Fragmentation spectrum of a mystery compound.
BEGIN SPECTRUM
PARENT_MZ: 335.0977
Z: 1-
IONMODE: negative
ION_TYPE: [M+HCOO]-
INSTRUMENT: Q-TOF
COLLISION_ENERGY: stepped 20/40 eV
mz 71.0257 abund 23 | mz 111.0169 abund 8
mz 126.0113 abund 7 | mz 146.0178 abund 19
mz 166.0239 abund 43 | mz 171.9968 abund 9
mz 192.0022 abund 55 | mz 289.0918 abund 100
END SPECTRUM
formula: C11H13F3N4O2
smiles: CC1(NC(=O)NCc2nc(C(F)(F)F)no2)CC=CC1
